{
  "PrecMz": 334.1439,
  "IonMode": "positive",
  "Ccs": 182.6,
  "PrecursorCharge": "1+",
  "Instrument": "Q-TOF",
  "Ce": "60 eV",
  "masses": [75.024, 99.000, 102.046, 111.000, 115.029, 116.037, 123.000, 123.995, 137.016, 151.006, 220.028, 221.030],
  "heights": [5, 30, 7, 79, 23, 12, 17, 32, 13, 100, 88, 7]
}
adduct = [M+H]+
formula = C16H20ClN5O
name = ({1-[2-(3-chlorophenyl)-5-methyl-2H-1,2,3-triazole-4-carbonyl]pyrrolidin-3-yl}methyl)(methyl)amine
smiles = CNCC1CCN(C(=O)c2nn(-c3cccc(Cl)c3)nc2C)C1
